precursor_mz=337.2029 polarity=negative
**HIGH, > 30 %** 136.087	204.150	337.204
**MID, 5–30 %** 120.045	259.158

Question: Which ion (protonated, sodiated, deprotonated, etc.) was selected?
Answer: [M-H]-
Question: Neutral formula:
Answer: C20H26N4O
Question: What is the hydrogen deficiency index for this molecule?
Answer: 10
Question: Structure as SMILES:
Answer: CC(C)c1nccc(N2CCCC(CNC(=O)c3ccccc3)C2)n1
Question: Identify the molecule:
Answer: N-({1-[2-(propan-2-yl)pyrimidin-4-yl]piperidin-3-yl}methyl)benzamide
Question: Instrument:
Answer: Bruker timsTOF Pro 2
Question: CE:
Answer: 40 eV
Question: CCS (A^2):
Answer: 193.8
